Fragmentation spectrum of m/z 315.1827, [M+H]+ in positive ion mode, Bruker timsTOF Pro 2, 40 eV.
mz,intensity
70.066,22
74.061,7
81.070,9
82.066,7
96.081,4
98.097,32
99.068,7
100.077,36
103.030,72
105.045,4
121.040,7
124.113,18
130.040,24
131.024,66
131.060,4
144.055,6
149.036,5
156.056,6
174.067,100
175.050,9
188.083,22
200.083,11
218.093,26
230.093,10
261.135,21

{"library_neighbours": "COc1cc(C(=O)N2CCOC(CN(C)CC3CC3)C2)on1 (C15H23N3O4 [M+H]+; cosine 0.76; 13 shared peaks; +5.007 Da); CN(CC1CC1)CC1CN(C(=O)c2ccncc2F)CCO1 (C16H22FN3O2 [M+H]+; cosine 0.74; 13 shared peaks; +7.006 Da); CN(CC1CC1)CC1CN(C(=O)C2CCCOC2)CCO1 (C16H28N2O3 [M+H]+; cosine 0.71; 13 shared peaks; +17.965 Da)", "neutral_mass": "314.1743", "candidate_formulas": "C17H22N4O2 (+3.7 ppm), C12H28FN2O4P (-5.2 ppm), C14H26ClF3N2 (+5.6 ppm), C13H28ClFN2O3 (-5.8 ppm), C10H19FN10O (+8.6 ppm); 26 CHNOPSFCl formulas within 10 ppm", "formula": "C17H22N4O2", "precursor_ion": "C17H23N4O2+", "fragments": "174.067 C9H8N3O+; 131.024 C7H3N2O+; 103.030 C6H3N2+; 100.077 C5H10NO+; 98.097 C6H12N+", "smiles": "CN(CC1CC1)CC1CN(C(=O)c2ccc(C#N)cn2)CCO1", "name": "6-(2-{[(cyclopropylmethyl)(methyl)amino]methyl}morpholine-4-carbonyl)pyridine-3-carbonitrile"}
